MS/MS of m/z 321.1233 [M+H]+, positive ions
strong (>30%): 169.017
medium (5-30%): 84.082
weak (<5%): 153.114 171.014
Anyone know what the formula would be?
C14H17ClN6O
Is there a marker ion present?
84.082 = tetrahydropyridinium (piperidine type)
Molecular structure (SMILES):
Cc1nccc(NC(=O)N2CCCC(n3ccnn3)C2)c1Cl
Compound:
N-(3-chloro-2-methylpyridin-4-yl)-3-(1H-1,2,3-triazol-1-yl)piperidine-1-carboxamide
MS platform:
Bruker timsTOF Pro 2
Energy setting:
40 eV
CCS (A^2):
169.5
